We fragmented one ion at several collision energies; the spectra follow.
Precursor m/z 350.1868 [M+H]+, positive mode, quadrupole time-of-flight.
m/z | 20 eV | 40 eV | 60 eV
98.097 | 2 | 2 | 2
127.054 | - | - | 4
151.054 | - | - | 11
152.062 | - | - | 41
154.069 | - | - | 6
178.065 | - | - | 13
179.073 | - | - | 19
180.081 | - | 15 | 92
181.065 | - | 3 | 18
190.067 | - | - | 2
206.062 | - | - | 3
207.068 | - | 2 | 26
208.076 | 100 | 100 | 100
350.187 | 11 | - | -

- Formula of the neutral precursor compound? C21H23N3O2
- Putative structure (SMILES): C(C(=O)NC(c1cccnc1)c1cc2ccccc2o1)N(CC)C1CC1
